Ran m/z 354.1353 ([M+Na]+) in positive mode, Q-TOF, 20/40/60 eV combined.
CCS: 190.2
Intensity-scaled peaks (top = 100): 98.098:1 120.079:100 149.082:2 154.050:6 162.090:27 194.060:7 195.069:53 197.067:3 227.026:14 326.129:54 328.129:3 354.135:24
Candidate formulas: C16H21N5OS (-1.8 ppm), C9H26N5O4PS (+5.3 ppm), C11H16F3N9 (-6.0 ppm), C19H17N5O (+8.4 ppm), C12H21N5O6 (-9.4 ppm); 44 CHNOPSFCl formulas within 10 ppm
Write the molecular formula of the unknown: C16H21N5OS
Main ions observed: 162.090 C8H13NNaO+; 120.079 C6H11NNa+
rdbe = 9
Which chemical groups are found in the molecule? amide, thioether, benzene ring, piperidine
Give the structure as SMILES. Cc1cccc(-n2nnnc2SCC(=O)N2CCC(C)CC2)c1
